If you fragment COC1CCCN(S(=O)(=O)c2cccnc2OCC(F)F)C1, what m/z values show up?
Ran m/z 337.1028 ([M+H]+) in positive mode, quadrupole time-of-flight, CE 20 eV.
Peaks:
158.0417[6];222.0038[9];251.0304[27];305.0780[100];337.1031[4]
Collision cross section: 159.8
